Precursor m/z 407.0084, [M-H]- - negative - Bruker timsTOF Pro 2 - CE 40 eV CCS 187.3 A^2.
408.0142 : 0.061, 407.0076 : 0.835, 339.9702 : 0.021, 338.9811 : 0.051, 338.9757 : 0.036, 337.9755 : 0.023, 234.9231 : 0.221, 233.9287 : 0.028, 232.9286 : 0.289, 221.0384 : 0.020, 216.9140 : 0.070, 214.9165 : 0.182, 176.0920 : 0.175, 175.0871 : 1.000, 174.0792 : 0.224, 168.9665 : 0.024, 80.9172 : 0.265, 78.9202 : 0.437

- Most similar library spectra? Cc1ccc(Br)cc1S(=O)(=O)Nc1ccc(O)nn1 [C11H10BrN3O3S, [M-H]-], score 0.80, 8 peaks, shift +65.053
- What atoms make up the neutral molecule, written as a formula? C17H17BrN2O3S
- Give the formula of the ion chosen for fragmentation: C17H16BrN2O3S-
- Structure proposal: c1cc(NS(=O)(=O)c2cc(Br)ccc2C)ccc1NC(=O)C1CC1
